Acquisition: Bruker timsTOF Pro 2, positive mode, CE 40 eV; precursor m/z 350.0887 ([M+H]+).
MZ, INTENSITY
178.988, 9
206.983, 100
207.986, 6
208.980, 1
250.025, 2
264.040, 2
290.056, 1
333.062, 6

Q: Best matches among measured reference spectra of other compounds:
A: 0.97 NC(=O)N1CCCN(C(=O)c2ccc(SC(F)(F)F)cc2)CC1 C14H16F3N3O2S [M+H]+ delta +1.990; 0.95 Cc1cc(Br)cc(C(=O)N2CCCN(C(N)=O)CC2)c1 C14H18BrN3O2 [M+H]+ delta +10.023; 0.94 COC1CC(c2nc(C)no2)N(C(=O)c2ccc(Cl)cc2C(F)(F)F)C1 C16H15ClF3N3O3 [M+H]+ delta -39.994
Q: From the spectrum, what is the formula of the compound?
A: C14H15ClF3N3O2
Q: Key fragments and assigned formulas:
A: 333.062 C14H13ClF3N2O2+; 206.983 C8H3ClF3O+; 178.988 C7H3ClF3+
Q: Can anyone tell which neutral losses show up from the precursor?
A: H3N (ammonia) to 333.062
Q: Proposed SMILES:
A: NC(=O)N1CCCN(C(=O)c2cc(Cl)cc(C(F)(F)F)c2)CC1
